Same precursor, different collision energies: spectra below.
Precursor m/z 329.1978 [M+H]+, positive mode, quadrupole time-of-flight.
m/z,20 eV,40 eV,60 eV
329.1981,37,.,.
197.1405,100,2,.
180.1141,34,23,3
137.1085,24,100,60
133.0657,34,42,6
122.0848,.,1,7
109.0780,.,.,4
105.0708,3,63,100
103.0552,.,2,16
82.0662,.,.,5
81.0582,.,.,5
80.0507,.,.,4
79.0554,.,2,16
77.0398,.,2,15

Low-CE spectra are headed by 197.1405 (C9H17N4O+); high-CE spectra are headed by 105.0708 (C8H9+).
Main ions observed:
197.1405 C9H17N4O+; 180.1141 C9H14N3O+; 137.1085 C8H13N2+; 133.0657 C9H9O+; 105.0708 C8H9+; 103.0552 C8H7+; 79.0554 C6H7+; 77.0398 C6H5+
Assigned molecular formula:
C18H24N4O2
Give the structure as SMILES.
C(Cc1c(C)nn(C)c1C)NC(=O)NC1c2ccccc2OC1C
